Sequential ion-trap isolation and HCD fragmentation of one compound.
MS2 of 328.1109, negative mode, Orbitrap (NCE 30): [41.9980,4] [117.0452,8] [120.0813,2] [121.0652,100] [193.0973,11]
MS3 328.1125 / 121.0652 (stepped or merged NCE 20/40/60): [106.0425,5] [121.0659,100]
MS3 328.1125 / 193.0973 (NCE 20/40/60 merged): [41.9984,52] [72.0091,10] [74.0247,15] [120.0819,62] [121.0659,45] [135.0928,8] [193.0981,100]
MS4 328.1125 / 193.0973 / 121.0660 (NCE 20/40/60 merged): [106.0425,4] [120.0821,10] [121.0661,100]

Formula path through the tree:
C17H18N3O2S-, minus C9H9N3OS gives C8H9O-
C17H18N3O2S-, minus C7H5NS gives C10H13N2O2-, minus C2H4N2O gives C8H9O-
Fragmented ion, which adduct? [M-H]-
Which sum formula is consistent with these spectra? C17H19N3O2S
Which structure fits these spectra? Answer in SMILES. Cc1ccc(C)c(OCC(=O)NNC(=S)Nc2ccccc2)c1
